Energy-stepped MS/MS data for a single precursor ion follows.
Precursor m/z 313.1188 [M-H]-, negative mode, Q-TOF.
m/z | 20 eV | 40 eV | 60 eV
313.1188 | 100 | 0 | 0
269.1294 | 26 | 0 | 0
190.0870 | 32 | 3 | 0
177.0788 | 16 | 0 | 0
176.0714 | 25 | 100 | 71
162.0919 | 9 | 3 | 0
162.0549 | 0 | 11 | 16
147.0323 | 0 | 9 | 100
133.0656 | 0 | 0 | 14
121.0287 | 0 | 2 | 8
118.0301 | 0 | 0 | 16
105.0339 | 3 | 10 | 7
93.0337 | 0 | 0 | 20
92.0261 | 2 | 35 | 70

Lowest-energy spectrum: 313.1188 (C17H17N2O4-) on top. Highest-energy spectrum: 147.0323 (C8H5NO2-) on top.
1. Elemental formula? C17H18N2O4
2. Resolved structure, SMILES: CCC(NC(=O)c1cccc(OCc2cccnc2)c1)C(=O)O
